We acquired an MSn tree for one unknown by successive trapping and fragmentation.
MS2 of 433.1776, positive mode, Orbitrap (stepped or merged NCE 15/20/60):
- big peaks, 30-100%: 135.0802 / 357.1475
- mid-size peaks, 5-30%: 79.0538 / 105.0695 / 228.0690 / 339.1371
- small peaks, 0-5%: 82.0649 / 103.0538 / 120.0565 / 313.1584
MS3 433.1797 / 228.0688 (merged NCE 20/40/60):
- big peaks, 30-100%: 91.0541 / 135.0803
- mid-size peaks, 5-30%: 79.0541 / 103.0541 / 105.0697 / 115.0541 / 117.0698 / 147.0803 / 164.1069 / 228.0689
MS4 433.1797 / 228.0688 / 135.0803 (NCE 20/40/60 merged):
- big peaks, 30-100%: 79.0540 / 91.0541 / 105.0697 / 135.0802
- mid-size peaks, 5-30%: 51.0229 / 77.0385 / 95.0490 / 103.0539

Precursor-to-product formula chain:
C22H29N2O5S+, minus C12H15NO2 gives C10H14NO3S+, minus CH3NO2S gives C9H11O+
{"adduct": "[M+H]+", "formula": "C22H28N2O5S", "smiles": "COc1ccc(CCS(=O)(=O)NCC2CCN(C(=O)Oc3ccccc3)CC2)cc1"}
